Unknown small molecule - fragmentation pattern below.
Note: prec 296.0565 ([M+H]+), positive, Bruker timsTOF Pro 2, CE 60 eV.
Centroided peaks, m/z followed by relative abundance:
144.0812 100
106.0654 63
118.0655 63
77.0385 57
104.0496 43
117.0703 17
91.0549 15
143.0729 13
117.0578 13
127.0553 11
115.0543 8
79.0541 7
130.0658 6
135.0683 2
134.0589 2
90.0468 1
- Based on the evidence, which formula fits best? C11H12F3NO3S
- Structure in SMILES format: O=S(=O)(c1ccccc1N1CCC(O)C1)C(F)(F)F
